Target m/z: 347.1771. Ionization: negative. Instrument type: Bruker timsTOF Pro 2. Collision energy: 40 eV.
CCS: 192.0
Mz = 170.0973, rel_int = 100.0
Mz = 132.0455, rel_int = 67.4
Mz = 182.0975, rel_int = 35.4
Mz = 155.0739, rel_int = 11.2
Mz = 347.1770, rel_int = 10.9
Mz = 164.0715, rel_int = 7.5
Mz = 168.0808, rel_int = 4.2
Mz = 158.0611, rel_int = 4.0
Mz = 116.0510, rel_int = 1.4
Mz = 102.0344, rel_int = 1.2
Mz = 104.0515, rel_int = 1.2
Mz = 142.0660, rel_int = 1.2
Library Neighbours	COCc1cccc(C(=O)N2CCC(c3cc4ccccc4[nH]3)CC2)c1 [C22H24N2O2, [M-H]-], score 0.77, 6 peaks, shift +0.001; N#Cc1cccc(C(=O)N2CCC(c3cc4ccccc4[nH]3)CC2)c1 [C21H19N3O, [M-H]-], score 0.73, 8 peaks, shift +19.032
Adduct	[M-H]-
Formula	C22H24N2O2
Fragments	182.0975 C13H12N-, 170.0973 C12H12N-, 164.0715 C9H10NO2-, 155.0739 C11H9N-, 132.0455 C8H6NO-
Smiles	COCc1ccccc1C(=O)N1CCC(c2cc3ccccc3[nH]2)CC1
